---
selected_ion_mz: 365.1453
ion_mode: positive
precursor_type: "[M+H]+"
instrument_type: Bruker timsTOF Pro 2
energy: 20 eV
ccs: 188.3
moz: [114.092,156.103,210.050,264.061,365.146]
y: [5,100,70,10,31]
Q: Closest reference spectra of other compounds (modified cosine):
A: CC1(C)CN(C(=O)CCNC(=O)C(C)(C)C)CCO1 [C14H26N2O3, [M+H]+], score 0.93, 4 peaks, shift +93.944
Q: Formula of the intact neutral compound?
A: C17H21FN4O2S
Q: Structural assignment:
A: CC(C)(C)C(=O)NCCC(=O)Nc1nnc(Cc2cccc(F)c2)s1
